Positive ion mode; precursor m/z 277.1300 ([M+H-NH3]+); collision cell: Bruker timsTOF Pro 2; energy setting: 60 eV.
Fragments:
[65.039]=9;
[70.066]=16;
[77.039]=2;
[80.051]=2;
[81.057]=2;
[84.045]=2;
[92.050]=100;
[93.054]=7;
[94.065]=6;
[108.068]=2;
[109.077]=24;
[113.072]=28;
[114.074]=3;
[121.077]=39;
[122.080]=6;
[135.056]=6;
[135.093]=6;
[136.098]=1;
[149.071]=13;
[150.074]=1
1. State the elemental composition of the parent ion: C13H17N4O3+
2. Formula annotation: C13H19N5O3
3. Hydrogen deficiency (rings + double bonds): 7
4. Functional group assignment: amide, imide, tertiary amine, urea, pyridine
5. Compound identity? 2-{[1-(carbamoylamino)-1-oxopropan-2-yl](methyl)amino}-N-(6-methylpyridin-2-yl)acetamide
6. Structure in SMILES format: C(N)(=O)NC(=O)C(C)N(C)CC(=O)Nc1cccc(C)n1
